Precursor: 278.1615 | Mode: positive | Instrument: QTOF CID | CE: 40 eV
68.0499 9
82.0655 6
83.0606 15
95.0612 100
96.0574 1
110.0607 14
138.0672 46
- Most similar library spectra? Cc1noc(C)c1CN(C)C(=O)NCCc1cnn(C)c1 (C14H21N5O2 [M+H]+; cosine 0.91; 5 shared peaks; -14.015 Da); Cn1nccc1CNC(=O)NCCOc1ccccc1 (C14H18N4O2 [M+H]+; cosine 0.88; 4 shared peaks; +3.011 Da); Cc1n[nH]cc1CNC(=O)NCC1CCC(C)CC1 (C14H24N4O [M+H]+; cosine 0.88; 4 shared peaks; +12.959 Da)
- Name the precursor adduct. [M+H]+
- Monoisotopic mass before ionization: 277.1539
- Anyone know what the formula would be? C13H19N5O2
- Which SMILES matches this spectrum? Cc1noc(C)c1CN(C)C(=O)NCc1cnn(C)c1
- Compound: 3-[(3,5-dimethyl-1,2-oxazol-4-yl)methyl]-3-methyl-1-[(1-methyl-1H-pyrazol-4-yl)methyl]urea
